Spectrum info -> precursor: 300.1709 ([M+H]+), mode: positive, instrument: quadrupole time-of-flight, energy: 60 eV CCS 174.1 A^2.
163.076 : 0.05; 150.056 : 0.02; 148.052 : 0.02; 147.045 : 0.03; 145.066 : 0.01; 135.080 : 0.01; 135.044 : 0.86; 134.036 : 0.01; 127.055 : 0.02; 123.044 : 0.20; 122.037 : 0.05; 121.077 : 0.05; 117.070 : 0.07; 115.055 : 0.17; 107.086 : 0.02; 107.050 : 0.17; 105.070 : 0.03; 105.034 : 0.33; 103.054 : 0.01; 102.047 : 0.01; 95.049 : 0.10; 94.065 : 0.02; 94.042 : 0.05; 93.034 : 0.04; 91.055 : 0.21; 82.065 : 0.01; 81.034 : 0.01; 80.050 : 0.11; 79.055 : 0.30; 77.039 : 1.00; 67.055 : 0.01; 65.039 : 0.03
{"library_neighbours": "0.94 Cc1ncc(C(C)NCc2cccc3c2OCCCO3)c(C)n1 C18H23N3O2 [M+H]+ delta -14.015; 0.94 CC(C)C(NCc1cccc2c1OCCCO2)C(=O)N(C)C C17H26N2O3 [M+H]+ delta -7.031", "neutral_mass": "299.1634", "candidate_formulas": "C17H21N3O2 (+0.8 ppm), C10H21N9S (-1.5 ppm), C14H25ClF3N (+2.9 ppm); 23 CHNOPSFCl formulas within 10 ppm", "formula": "C17H21N3O2", "precursor_ion": "C17H22N3O2+", "fragments": "135.044 C8H7O2+; 105.034 C7H5O+; 77.039 C6H5+", "smiles": "Cc1ncc(CNCc2cccc3c2OCCCO3)c(C)n1"}
